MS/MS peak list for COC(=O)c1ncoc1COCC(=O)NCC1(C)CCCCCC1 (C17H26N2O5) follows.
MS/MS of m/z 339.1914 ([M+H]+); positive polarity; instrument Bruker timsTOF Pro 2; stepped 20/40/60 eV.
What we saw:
strong, >30% at m/z 110.0246 140.0349 339.1923.
medium, 5-30% at m/z 82.0297 112.0402 183.0411 249.1605 307.1665.
CCS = 185.6
